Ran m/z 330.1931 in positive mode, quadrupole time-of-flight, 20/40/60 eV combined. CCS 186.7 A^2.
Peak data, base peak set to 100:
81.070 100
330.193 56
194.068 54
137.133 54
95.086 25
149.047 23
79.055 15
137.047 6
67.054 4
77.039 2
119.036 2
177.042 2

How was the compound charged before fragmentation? [M+H]+. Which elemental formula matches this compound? C17H23N5O2. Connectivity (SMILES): CC1(C)C2CCC1(C)C(NC(=O)Cn1[nH]cc3c(=O)ncnc1-3)C2.
